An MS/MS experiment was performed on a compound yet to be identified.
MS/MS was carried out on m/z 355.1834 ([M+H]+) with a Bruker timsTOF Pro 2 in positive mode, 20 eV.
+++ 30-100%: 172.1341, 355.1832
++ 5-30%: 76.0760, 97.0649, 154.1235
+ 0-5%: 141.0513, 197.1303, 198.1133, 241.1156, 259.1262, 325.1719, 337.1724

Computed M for [M+H]+: 355.1834 - 1.0073 = 354.1761
Formula: C18H24F2N2O3, +1.8 ppm, RDBE 7 (one of 50 candidates at 10 ppm).
Assigned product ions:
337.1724 C18H23F2N2O2+, loss of water (H2O)
241.1156 C12H15F2N2O+, loss of C6H10O2
172.1341 C9H18NO2+, loss of C9H7F2NO
154.1235 C9H16NO+, loss of C9H9F2NO2
97.0649 C6H9O+, loss of C12H16F2N2O2
Rough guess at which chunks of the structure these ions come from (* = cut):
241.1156 *C(C)CN(*)C(=O)NC(c1ccccc1)C(F)F
172.1341 *N1CC(C)OC2(CCOCC2)C1
97.0649 *CC1(*)CCOCC1
Everything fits CC1CN(C(=O)NC(c2ccccc2)C(F)F)CC2(CCOCC2)O1, a C18H24F2N2O3 molecule.
